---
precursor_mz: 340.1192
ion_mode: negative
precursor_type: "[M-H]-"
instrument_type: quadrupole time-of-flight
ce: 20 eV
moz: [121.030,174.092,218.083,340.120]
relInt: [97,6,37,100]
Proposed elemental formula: C19H19NO5
Which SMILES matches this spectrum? O=C(O)c1ccccc1CCC(=O)N1CCOc2cc(O)ccc2C1
